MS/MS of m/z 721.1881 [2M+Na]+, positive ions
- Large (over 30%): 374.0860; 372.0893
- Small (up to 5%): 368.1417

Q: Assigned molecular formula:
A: C17H17ClFN3O2
Q: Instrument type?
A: Bruker timsTOF Pro 2
Q: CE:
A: 20 eV
Q: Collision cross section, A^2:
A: 242.4
